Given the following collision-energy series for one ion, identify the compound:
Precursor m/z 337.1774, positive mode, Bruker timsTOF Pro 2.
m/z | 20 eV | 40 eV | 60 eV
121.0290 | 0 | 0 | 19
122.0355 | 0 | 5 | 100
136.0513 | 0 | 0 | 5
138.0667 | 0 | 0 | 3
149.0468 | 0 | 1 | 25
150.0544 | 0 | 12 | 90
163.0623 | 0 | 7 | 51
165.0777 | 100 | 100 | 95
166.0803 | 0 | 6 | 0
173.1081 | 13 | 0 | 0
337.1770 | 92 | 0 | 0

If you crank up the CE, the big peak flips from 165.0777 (C7H9N4O+) to 122.0355 (C5H4N3O+).
{"adduct": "[M+H]+", "formula": "C18H20N6O", "name": "5-(cyanomethyl)-N-[2-(dimethylamino)pyrimidin-5-yl]-1,2,3,4-tetrahydroisoquinoline-2-carboxamide", "smiles": "CN(C)c1ncc(NC(=O)N2CCc3c(CC#N)cccc3C2)cn1"}
